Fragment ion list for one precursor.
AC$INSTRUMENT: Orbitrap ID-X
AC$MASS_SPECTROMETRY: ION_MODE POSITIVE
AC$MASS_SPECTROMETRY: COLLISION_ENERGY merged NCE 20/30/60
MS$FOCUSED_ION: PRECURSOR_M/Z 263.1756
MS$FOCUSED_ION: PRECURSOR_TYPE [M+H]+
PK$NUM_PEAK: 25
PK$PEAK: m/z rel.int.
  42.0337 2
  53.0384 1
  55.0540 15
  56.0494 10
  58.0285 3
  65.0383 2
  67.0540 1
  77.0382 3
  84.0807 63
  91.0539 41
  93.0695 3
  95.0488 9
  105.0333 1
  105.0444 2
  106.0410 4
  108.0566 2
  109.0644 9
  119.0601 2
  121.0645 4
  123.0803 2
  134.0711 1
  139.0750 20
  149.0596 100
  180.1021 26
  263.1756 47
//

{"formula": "C15H22N2O2", "smiles": "COc1cc(C(=O)N(C)C2CCNCC2)ccc1C"}
